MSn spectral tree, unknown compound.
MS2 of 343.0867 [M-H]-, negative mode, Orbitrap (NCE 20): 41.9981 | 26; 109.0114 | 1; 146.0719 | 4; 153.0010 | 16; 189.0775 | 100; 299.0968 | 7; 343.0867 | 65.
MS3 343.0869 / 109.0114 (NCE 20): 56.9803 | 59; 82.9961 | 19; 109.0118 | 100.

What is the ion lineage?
C16H15N4O3S-, minus C10H10N4O3 gives C6H5S-
What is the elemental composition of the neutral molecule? C16H16N4O3S
SMILES: Cc1cc2ncc(C(=O)NC(CC(=O)O)c3cccs3)c(C)n2n1
